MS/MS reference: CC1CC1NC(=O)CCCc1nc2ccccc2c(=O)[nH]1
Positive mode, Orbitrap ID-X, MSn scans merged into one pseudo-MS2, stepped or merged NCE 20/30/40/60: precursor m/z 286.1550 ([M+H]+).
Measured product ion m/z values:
55.018/0.12 C3H3O+; 65.039/0.03; 68.049/0.09 C4H6N+; 92.049/0.08 C6H6N+; 115.054/0.05; 116.050/0.03; 120.044/0.05; 144.044/0.02 C9H6NO+; 144.081/0.03; 146.060/0.02; 161.071/0.05 C9H9N2O+; 173.071/0.02 C10H9N2O+; 187.087/1.00 C11H11N2O+; 214.098/0.02 C12H12N3O+; 215.082/0.44 C12H11N2O2+
